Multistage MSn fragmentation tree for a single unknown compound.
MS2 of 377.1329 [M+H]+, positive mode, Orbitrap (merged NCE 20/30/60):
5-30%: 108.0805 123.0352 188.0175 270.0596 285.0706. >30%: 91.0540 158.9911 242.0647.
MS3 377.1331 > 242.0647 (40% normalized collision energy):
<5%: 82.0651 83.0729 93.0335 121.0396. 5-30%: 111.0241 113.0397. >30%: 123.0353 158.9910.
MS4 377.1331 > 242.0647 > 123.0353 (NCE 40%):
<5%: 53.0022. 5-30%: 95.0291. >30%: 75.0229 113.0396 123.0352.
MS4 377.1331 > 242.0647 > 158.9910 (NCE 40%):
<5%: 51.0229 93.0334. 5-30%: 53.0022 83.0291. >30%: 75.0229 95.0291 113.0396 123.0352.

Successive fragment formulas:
C19H22FN2O3S+ -(C8H9NO)-> C11H13FNO2S+ -(C8H4F)-> C3H9NO2S+
C19H22FN2O3S+ -(C8H9NO)-> C11H13FNO2S+ -(C5H9N)-> C6H4FO2S+
FORMULA	C19H21FN2O3S
SMILES	O=C(NCc1ccccc1)C1CCN(S(=O)(=O)c2ccccc2F)CC1
